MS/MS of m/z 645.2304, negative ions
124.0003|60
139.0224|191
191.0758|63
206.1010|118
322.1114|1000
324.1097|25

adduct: [2M-H]-
formula: C16H21NO4S
fragments: 322.1114 C16H20NO4S-, 206.1010 C12H16NS-, 139.0224 C7H7OS-
smiles: CSc1ccc(OC(C)C(=O)N2CCCC(C(=O)O)C2)cc1
instrument: Bruker timsTOF Pro 2
collision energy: stepped 20/40/60 eV
ccs: 241.9
